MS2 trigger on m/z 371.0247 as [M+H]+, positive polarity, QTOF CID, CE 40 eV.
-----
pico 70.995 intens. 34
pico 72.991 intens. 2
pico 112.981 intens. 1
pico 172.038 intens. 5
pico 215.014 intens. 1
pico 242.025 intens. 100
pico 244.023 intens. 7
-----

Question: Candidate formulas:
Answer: C14H9F3N4OS2 (+1.2 ppm), C12H6N10OS2 (+1.8 ppm), C14H14Cl2F2O5 (-3.3 ppm), C8H20ClN2O6PS2 (-4.0 ppm), C12H17ClFN2O2PS2 (+8.8 ppm); 187 CHNOPSFCl formulas within 10 ppm
Question: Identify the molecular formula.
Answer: C14H9F3N4OS2
Question: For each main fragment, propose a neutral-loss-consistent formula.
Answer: 242.025 C11H7F3NS+
Question: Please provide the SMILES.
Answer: O=C(NCc1csc(-c2ccc(C(F)(F)F)cc2)n1)c1cnsn1
